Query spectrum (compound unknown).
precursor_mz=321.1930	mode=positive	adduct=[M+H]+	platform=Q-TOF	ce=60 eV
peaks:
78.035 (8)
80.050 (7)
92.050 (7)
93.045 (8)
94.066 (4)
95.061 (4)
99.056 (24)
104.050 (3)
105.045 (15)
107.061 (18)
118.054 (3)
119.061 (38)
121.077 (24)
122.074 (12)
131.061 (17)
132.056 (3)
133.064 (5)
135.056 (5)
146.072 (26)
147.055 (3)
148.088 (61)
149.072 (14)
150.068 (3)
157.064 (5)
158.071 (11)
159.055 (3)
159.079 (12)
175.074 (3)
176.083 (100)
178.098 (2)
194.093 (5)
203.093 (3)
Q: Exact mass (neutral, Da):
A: 320.1848
Q: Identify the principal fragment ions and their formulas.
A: 176.083 C9H10N3O+; 148.088 C8H10N3+; 146.072 C8H8N3+; 121.077 C7H9N2+; 119.061 C7H7N2+
Q: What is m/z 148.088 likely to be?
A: C8H10N3+
Q: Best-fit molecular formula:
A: C16H24N4O3
Q: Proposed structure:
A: CCN(CC(C)OC)C(=O)c1cc(N2CCNC(=O)C2)ccn1
Q: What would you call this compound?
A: N-ethyl-N-(2-methoxypropyl)-4-(3-oxopiperazin-1-yl)pyridine-2-carboxamide
